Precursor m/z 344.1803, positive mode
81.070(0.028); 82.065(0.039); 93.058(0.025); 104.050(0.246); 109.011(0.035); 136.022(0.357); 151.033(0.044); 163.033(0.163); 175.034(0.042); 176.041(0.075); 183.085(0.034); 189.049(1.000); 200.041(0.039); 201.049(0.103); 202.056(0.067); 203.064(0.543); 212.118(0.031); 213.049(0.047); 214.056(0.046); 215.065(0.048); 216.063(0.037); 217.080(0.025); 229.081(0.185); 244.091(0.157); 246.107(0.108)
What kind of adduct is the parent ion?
[M+H]+
How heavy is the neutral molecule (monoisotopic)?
343.1718
Elemental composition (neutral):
C19H25N3OS
Which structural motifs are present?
amide; pyridine; piperidine; thiazole
Best-matching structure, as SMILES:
c1(-c2ccncc2)csc(C2CCN(C(=O)CCC(C)C)CC2)n1
Instrument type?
Bruker timsTOF Pro 2
CE:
60 eV
CCS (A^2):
188.8
